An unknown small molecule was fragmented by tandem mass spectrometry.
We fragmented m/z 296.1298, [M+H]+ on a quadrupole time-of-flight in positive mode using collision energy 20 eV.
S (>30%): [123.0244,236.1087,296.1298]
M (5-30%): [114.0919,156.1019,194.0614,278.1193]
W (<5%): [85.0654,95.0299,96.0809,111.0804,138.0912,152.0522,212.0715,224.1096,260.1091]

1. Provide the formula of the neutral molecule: C15H18FNO4
2. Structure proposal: O=C(O)CCN(CC1CCCO1)C(=O)c1cccc(F)c1
